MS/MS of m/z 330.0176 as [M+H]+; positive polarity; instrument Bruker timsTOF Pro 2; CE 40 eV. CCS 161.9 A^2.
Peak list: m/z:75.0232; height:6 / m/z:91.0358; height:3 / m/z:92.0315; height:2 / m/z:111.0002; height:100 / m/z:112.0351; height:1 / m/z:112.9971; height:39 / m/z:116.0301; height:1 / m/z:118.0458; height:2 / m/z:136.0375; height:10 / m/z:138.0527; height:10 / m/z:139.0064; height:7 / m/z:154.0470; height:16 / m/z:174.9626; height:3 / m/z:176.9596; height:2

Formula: C11H11ClF3NO3S
Smiles: O=S(=O)(c1cccc(Cl)c1)N1CCC(O)(C(F)(F)F)C1
